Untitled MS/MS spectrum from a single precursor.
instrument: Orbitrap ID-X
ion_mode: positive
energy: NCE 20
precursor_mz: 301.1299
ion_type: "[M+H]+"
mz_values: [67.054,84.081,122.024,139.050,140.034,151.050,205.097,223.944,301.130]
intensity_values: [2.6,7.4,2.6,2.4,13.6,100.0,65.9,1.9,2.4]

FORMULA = C15H16N4O3
SMILES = O=C(c1ccc[nH]c1=O)N1CCC(Oc2cnccn2)CC1
